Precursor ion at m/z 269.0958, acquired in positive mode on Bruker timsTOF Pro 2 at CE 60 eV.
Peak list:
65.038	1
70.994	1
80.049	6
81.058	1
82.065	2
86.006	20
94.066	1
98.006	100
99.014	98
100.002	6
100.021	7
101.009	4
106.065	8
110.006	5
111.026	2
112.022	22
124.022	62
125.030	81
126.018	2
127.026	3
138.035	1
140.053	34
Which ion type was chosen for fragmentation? [M+H]+. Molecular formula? C12H16N2O3S. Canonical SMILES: CCC(C)(NC(=O)C1CC1C(=O)O)c1nccs1. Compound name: 2-{[2-(1,3-thiazol-2-yl)butan-2-yl]carbamoyl}cyclopropane-1-carboxylic acid.
